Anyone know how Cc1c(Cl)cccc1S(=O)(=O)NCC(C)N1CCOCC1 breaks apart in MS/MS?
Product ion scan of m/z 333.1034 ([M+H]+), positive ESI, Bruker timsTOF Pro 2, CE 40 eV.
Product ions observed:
84.081:6[C5H10N+] 86.060:3[C4H8NO+] 88.076:7[C4H10NO+] 89.039:4[C7H5+] 98.096:2[C6H12N+] 114.092:11[C6H12NO+] 125.016:100[C7H6Cl+] 128.108:51[C7H14NO+] 153.022:4 188.978:11[C7H6ClO2S+]
Ion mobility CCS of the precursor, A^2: 172.2
